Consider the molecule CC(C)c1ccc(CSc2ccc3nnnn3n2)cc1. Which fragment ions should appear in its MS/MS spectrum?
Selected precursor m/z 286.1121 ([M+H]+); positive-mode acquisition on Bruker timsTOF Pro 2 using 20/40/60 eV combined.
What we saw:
133.102; 100 C10H13+ | 105.071; 39 C8H9+ | 117.071; 17 C9H9+ | 123.027; 16 C7H7S+ | 91.055; 14 C7H7+ |
165.075; 12 C10H13S+ | 118.079; 10 C9H10+ | 115.055; 5 C9H7+
CCS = 174.4
